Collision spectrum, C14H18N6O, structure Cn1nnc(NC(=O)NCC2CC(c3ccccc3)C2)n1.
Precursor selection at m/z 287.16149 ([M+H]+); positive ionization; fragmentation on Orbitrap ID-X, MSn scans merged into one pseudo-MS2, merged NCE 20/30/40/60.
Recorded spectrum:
>30%: m/z 65.03850 [C5H5+]	91.05406 [C7H7+]	100.06161 [C2H6N5+]	143.06742 [C3H7N6O+]
5-30%: m/z 58.03989	67.05397 [C5H7+]	69.00824 [C2HN2O+]	126.04086 [C3H4N5O+]	145.10102 [C11H13+]	287.16177 [C14H19N6O+]
<5%: m/z 43.02907 [CH3N2+]	51.02291 [C4H3+]	63.02287 [C5H3+]	72.05542
